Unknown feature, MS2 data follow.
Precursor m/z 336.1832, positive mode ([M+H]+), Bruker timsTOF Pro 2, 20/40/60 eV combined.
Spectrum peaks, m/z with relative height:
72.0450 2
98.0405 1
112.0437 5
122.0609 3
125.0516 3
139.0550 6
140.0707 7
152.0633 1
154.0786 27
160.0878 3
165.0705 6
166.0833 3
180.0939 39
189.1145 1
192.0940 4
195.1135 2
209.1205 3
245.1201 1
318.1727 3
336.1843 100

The [M+H]+ assignment implies a neutral mass of 336.1832 - 1.0073 = 335.1759 Da.
25 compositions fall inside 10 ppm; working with C16H22FN5O2 (+0.5 ppm; RDBE 8).
Interpretation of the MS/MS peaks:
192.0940 C10H11FN3+, loss of C6H12N2O2
180.0939 C9H11FN3+, loss of C7H12N2O2
154.0786 C7H9FN3+, loss of C9H14N2O2
140.0707 C7H10NO2+, loss of C9H13FN4
112.0437 C5H5FN2+, loss of C11H18N3O2
These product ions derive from CCc1ncnc(N2CC(N3CC(C(=O)N(C)C)CC3=O)C2)c1F, molecular formula C16H22FN5O2.
